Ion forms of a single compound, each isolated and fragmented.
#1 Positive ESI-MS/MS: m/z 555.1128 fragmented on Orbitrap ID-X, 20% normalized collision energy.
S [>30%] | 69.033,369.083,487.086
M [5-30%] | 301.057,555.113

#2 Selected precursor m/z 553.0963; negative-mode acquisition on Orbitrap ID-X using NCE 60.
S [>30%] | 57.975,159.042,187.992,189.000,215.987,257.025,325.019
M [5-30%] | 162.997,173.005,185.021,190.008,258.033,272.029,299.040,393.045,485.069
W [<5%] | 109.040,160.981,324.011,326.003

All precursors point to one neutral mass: 554.1055 from 555.1128 as [M+H]+, 554.1036 from 553.0963 as [M-H]-.
Q: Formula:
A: C27H18F4N4O3S
Q: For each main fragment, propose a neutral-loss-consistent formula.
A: from the [M-H]- precursor, 485.069 C26H12F3N4OS-; 393.045 C22H9N4O2S-; 190.008 C8H4N3OS-; 159.042 C8H6F3-
Q: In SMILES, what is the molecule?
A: N#Cc1c(Oc2ccc(F)c(NC(=O)Cc3cccc(C(F)(F)F)c3)c2)ccc2nc(NC(=O)C3CC3)sc12
